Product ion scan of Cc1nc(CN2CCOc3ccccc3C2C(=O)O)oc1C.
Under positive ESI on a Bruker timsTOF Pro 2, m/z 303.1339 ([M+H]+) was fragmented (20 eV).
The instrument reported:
mz	height	Ion
110.061	999	C6H8NO+
148.077	139	C9H10NO+
178.088	33	C10H12NO2+
194.082	359	C10H12NO3+
206.082	166	C11H12NO3+
257.129	555	C15H17N2O2+
259.145	42	C15H19N2O2+
303.135	250	C16H19N2O4+
Collision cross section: 168.2
